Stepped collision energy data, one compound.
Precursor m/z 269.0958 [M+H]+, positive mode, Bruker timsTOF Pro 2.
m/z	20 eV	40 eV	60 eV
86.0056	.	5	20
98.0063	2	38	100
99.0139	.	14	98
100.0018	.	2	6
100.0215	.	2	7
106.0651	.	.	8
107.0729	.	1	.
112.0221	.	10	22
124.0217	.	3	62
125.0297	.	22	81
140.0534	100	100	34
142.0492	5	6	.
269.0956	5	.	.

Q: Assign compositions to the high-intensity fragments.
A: 140.0534 C7H10NS+; 125.0297 C6H7NS+; 124.0217 C6H6NS+; 112.0221 C5H6NS+; 86.0056 C3H4NS+
Q: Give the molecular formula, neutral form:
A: C12H16N2O3S
Q: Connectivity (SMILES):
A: CCC(C)(NC(=O)C1CC1C(=O)O)c1nccs1
